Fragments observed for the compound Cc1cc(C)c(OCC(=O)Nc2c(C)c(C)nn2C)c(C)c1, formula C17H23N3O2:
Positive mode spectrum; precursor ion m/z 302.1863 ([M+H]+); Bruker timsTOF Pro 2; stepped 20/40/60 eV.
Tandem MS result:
83.0615	0.10
95.0613	0.05
107.0613	0.08
109.0768	0.08
111.0559	0.05
124.0880	0.79
126.1032	0.10
138.1033	0.14
149.0969	0.04
152.0825	0.50
166.0983	0.22
167.1057	0.30
177.0920	0.06
302.1867	1.00
CCS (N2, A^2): 180.0
